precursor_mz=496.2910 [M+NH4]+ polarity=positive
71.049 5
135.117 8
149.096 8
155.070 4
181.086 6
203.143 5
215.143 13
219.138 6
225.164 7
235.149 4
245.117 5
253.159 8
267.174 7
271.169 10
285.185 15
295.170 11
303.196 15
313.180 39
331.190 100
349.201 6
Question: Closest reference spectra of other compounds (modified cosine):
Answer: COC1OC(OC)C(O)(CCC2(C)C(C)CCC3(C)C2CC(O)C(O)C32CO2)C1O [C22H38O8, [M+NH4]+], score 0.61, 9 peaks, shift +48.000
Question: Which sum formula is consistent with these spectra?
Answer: C26H38O8
Question: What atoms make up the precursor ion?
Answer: C26H42NO8+
Question: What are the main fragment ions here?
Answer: 331.190 C20H27O4+; 313.180 C20H25O3+; 303.196 C19H27O3+; 285.185 C19H25O2+; 215.143 C15H19O+
Question: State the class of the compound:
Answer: Naphthopyrans
Question: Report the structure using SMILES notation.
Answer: CC(=O)OC1C(OC(=O)C(C)C)C2(C)OC3(CCC2(C)C2CCCC4(CO4)C12C)COC(=O)C3
Question: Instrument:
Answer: Orbitrap ID-X
Question: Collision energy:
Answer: NCE 30%
